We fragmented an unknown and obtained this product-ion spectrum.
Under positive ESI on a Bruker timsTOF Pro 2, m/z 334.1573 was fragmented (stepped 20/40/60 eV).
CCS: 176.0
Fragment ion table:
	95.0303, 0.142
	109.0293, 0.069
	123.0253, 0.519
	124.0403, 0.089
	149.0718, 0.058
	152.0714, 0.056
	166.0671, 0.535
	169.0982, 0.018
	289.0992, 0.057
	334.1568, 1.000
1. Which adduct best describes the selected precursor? [M+H]+
2. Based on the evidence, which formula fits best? C17H20FN3O3
3. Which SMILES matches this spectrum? CN(C)Cc1ccoc1C(=O)NCCNC(=O)c1ccc(F)cc1
4. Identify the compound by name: N-[2-({3-[(dimethylamino)methyl]furan-2-yl}formamido)ethyl]-4-fluorobenzamide
